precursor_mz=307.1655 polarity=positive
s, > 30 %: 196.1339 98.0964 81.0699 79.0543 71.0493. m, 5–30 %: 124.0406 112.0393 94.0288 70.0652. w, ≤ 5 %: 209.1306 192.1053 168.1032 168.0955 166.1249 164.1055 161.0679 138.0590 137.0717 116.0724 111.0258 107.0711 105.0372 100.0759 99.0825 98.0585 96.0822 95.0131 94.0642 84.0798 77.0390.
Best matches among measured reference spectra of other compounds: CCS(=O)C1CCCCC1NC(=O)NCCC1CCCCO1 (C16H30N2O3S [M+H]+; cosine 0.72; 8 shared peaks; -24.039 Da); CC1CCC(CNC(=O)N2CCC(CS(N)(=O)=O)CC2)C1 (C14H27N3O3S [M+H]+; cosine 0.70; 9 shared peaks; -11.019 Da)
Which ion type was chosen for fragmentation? [M+H-NH3]+
Candidate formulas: C16H25N3O4 (+0.8 ppm), C15H30ClNO4 (-4.8 ppm), C13H29N3O4S (-9.6 ppm), C19H27ClFN (+9.8 ppm); 24 CHNOPSFCl formulas within 10 ppm
What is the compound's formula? C16H25N3O4
Main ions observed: 112.0393 C5H6NO2+; 98.0964 C6H12N+; 81.0699 C6H9+; 79.0543 C6H7+; 71.0493 C4H7O+
Rings/DBs: 6
Putative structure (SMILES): NC(=O)C1CC1C(=O)NCCC1(CNC(=O)C2CCCO2)CC1
Instrument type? Bruker timsTOF Pro 2
Collision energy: 40 eV
Collision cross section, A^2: 174.8
